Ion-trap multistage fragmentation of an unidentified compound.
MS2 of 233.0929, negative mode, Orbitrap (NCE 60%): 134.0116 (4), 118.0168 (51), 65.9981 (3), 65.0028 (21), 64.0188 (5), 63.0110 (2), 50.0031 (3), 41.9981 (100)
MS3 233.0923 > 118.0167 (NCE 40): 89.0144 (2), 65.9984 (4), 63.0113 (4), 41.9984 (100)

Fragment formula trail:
C12H13N2O3- -(C6H11O2)-> C6H2N2O-
Question: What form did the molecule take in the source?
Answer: [M-H]-
Question: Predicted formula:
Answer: C12H14N2O3
Question: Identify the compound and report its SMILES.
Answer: c1nc2onc(CC(C)(C)C)c2cc1C(=O)O
